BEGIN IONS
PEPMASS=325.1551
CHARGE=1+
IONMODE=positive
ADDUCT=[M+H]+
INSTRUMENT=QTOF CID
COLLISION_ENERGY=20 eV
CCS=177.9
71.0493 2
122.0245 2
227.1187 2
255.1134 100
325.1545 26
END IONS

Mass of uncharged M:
324.1474
Candidate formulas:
C19H20N2O3 (+1.3 ppm), C17H25O4P (-3.8 ppm), C15H26ClFO4 (-7.8 ppm); 42 CHNOPSFCl formulas within 10 ppm
Composition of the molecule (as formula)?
C19H20N2O3
Fragment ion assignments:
255.1134 C15H15N2O2+
Which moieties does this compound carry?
amide, benzene ring, pyridine
Which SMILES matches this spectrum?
C=CCN(C(=O)c1ccnc(OC2CCOC2)c1)c1ccccc1
